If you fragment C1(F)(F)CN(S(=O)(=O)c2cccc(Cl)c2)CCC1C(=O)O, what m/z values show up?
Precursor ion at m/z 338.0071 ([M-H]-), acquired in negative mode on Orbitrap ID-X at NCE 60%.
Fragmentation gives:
mzs = { 62.989, 63.962, 64.970, 111.001, 126.996, 154.991, 174.963 };
intensities = { 7, 5, 2, 41, 16, 6, 100 };
